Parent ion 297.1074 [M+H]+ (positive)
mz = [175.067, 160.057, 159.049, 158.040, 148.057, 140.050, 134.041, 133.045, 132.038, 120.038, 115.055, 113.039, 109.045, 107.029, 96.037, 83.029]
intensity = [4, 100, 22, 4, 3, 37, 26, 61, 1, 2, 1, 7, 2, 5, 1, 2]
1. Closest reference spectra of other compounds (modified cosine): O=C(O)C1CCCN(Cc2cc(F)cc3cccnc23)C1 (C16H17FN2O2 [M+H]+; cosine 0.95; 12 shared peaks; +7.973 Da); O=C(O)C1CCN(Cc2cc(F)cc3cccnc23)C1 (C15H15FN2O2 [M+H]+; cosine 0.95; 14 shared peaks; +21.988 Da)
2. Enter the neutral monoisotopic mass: 296.0995
3. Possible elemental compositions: C22H13F (0.0 ppm), C8H17ClN6O4 (+0.5 ppm), C14H17FN2O2S (+2.2 ppm); 39 CHNOPSFCl formulas within 10 ppm
4. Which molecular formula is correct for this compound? C14H17FN2O2S
5. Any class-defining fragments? 109.045 = fluorobenzyl
6. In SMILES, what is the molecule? c1cnc2c(CN(C)S(=O)(=O)CCC)cc(F)cc2c1
7. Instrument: Bruker timsTOF Pro 2
8. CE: 60 eV
9. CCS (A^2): 160.9
